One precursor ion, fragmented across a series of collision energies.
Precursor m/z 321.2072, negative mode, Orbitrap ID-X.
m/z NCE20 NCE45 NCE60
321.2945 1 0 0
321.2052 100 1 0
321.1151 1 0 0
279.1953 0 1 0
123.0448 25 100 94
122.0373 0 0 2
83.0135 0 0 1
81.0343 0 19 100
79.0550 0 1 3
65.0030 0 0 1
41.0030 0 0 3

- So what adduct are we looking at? [M-H]-
- Give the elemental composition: C19H30O4
- What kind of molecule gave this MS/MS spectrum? Lipids and lipid-like molecules > Fatty Acyls > Fatty alcohols
- Structure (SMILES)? CC(O)CCCCCCCCCC(=O)Cc1cc(O)cc(O)c1
